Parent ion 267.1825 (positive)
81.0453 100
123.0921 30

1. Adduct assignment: [M+H]+
2. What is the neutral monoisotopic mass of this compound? 266.1743
3. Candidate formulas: C13H22N4O2 (+3.6 ppm), C8H23ClN8 (+6.8 ppm), C12H26O6 (+8.6 ppm), C10H26N4O2S (-9.1 ppm); 7 CHNOPSFCl formulas within 10 ppm
4. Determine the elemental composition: C13H22N4O2
5. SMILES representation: CC(C)n1ccc(CN2CCCC(O)(C(N)=O)C2)n1
6. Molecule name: 3-hydroxy-1-{[1-(propan-2-yl)-1H-pyrazol-3-yl]methyl}piperidine-3-carboxamide
7. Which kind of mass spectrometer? Bruker timsTOF Pro 2
8. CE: 40 eV
9. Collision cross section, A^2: 162.6
